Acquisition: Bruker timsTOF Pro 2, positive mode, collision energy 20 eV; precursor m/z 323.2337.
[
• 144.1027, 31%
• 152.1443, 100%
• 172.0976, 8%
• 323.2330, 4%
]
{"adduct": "[M+H]+", "neutral_mass": "322.2256", "formula": "C18H30N2O3", "fragments": "172.0976 C8H14NO3+, 152.1443 C10H18N+, 144.1027 C7H14NO2+", "smiles": "COCC(=O)NC(C(=O)N1CCCC2(CC=CCC2)C1)C(C)C"}
